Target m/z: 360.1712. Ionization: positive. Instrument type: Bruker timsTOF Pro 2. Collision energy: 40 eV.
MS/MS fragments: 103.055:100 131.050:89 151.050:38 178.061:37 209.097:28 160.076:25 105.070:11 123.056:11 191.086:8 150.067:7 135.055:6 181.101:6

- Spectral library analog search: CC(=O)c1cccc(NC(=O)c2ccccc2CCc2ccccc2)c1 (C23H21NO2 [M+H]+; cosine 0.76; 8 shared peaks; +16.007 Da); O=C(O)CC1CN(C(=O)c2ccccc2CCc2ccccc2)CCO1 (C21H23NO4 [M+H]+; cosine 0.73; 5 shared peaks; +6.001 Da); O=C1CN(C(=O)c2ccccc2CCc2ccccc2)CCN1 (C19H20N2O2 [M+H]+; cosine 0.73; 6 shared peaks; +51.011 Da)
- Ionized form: [M+H]+
- Write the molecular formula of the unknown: C22H21N3O2
- Fragmentation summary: 209.097 C15H13O+, 191.086 C15H11+, 178.061 C8H8N3O2+, 160.076 C10H10NO+, 131.050 C9H7O+, 123.056 C6H7N2O+, 105.070 C8H9+, 103.055 C8H7+
- Unsaturation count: 14
- What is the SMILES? O=C(c1ccccc1CCc1ccccc1)N1CCc2nc[nH]c(=O)c2C1
